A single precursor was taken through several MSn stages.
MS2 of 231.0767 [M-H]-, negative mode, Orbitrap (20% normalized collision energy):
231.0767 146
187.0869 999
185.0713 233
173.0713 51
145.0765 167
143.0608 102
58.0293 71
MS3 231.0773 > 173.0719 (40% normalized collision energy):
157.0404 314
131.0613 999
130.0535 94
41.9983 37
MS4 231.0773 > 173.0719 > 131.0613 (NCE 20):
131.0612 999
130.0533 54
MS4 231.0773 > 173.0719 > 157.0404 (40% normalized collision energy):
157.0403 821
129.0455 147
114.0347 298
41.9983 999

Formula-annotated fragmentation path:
C12H11N2O3- -(C2H2O2)-> C10H9N2O- -(C2H2O)-> C8H7N2-
C12H11N2O3- -(C2H2O2)-> C10H9N2O- -(CH4)-> C9H5N2O-
What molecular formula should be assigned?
C12H12N2O3
Elucidated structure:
CC(=O)Nc1cccc2c1ccn2CC(=O)O
